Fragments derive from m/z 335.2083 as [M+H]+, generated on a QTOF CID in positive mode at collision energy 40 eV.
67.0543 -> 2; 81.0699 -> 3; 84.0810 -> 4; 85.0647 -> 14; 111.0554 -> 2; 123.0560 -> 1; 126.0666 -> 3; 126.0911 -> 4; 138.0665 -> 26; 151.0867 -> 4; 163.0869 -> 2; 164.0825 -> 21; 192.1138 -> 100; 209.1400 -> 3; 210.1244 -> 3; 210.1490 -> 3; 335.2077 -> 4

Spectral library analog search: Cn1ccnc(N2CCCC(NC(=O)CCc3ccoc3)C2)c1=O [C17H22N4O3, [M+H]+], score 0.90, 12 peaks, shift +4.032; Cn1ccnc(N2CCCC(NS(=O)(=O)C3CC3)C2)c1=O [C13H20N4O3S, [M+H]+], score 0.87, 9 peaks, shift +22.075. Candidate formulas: C17H26N4O3 (+1.6 ppm), C12H27ClN8O (+4.2 ppm), C10H23FN10O2 (+6.2 ppm), C17H29ClF2N2 (+6.9 ppm); 21 CHNOPSFCl formulas within 10 ppm. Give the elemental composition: C17H26N4O3. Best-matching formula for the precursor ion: C17H27N4O3+. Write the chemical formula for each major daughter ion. 192.1138 C10H14N3O+, 164.0825 C8H10N3O+, 138.0665 C6H8N3O+, 126.0911 C7H12NO+, 85.0647 C5H9O+. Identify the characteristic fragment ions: 84.0810 = tetrahydropyridinium (piperidine type). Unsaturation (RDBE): 7. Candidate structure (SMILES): Cn1ccnc(N2CCCC(NC(=O)CC3CCCCO3)C2)c1=O. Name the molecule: N-[1-(4-methyl-3-oxo-3,4-dihydropyrazin-2-yl)piperidin-3-yl]-2-(oxan-2-yl)acetamide.
